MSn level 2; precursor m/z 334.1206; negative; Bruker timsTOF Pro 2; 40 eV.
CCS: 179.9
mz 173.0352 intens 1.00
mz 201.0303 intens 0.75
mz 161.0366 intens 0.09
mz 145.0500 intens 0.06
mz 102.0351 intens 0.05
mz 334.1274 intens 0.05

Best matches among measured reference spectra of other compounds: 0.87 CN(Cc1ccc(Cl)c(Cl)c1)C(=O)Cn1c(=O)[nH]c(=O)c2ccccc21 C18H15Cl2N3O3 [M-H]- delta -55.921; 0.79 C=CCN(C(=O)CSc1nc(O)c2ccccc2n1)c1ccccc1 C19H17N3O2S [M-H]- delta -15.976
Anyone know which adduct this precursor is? [M-H]-
Candidate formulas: C12H23ClN5O2P (+0.3 ppm), C17H22NO4P (-2.3 ppm), C19H17N3O3 (+2.6 ppm), C9H23F2N5O2S2 (+5.2 ppm), C13H25ClF3NOS (-5.6 ppm); 60 CHNOPSFCl formulas within 10 ppm
What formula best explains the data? C19H17N3O3
Fragment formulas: 201.0303 C10H5N2O3-; 173.0352 C9H5N2O2-; 161.0366 C8H5N2O2-
Please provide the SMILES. CC1c2ccccc2CN1C(=O)Cn1c(=O)[nH]c(=O)c2ccccc21
